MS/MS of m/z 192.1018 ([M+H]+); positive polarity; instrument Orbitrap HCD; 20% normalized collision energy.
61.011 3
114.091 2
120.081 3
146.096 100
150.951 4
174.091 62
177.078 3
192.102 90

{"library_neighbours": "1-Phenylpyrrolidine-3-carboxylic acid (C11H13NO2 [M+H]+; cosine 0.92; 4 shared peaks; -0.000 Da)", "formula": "C11H13NO2", "groups": "carboxylic acid; aniline nitrogen; benzene ring", "smiles": "CN1CC(C(=O)O)Cc2ccccc21"}
